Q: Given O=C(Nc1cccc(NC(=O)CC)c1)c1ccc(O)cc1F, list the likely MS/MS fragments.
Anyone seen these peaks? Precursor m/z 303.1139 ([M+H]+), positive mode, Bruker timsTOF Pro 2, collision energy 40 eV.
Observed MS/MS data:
[83.029[3.5][C5H4F+]  92.050[6.1][C6H6N+]  109.077[42.5]  110.061[7.6]  111.025[3.4][C6H4FO+]  135.056[2.7][C7H7N2O+]  139.020[100.0][C7H4FO2+]  165.102[3.2][C9H13N2O+]  285.105[2.2][C16H14FN2O2+]]
CCS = 170.9
